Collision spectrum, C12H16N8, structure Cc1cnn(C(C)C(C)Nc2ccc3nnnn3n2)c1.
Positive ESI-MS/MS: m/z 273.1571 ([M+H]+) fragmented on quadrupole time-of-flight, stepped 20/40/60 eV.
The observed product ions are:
tall (>30%): m/z 81.045 [C4H5N2+], 83.060 [C4H7N2+]
medium (5-30%): m/z 82.052 [C4H6N2+], 94.065 [C6H8N+], 95.061 [C5H7N2+], 108.081 [C7H10N+], 109.076 [C6H9N2+], 119.060 [C7H7N2+], 120.067 [C7H8N2+], 135.092 [C8H11N2+], 137.082, 137.107 [C8H13N2+], 163.098, 164.119, 188.118, 216.137
